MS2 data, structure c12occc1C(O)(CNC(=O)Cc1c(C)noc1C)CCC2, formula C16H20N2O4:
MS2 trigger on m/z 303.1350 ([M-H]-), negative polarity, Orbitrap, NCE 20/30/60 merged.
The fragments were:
41.003 = 8 | 41.998 = 52 | 69.034 = 33 | 82.029 = 14 | 84.008 = 10 | 97.029 = 10 | 98.060 = 30 | 112.040 = 36 | 126.055 = 37 | 135.044 = 44 | 148.076 = 8 | 204.065 = 7 | 262.108 = 24 | 267.080 = 8 | 285.124 = 16 | 303.135 = 100
